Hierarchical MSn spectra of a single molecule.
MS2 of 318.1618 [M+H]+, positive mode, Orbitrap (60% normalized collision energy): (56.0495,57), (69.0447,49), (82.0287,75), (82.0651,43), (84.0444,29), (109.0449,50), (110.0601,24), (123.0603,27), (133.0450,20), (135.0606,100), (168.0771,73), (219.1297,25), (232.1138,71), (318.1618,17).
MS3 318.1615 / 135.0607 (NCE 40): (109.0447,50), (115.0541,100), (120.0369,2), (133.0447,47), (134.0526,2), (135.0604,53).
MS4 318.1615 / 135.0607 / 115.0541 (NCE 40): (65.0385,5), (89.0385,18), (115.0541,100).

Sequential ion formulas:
C17H21FN3O2+, minus C8H13N3O2 gives C9H8F+, minus FH gives C9H7+
Formula	C17H20FN3O2
Smiles	Cn1c(N2CCC(c3cccc(F)c3)CC2)cc(=O)n(C)c1=O
